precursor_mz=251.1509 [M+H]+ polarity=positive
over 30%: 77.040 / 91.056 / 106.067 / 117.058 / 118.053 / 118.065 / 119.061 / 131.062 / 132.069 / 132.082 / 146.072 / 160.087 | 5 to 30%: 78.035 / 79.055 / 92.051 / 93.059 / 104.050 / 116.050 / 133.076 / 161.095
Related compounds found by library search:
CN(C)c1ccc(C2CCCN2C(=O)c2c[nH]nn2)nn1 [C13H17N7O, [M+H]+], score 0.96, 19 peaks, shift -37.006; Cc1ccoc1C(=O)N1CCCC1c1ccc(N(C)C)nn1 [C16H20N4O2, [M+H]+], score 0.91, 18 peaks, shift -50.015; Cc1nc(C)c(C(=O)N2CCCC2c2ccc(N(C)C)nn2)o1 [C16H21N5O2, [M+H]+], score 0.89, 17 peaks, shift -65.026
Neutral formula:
C12H18N4O2
Parent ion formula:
C12H19N4O2+
Predicted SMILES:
CN(C)c1ccc(C2CCCN2C(=O)CO)nn1
Instrument:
Bruker timsTOF Pro 2
CE:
60 eV
CCS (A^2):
157.0
